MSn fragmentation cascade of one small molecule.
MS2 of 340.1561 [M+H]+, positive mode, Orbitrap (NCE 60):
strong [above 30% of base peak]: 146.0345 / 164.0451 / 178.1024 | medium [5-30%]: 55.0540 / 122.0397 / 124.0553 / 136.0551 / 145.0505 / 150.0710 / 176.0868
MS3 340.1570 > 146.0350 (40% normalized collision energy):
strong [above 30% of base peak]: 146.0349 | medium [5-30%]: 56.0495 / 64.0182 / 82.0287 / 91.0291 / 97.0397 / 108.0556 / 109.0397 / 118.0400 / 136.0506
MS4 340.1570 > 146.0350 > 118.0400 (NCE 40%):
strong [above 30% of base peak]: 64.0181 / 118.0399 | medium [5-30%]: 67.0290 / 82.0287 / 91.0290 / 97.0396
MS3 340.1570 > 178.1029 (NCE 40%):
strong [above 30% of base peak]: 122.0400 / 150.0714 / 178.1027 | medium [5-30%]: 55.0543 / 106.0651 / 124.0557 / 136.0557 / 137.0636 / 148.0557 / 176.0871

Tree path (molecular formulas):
C18H19FN5O+ -(C11H15FN2)-> C7H4N3O+ -(CO)-> C6H4N3+
C18H19FN5O+ -(C7H6N4O)-> C11H13FN+
Neutral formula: C18H18FN5O
Canonical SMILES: O=C(NC1CCCN(c2ccccc2F)C1)c1cnn2cccnc12
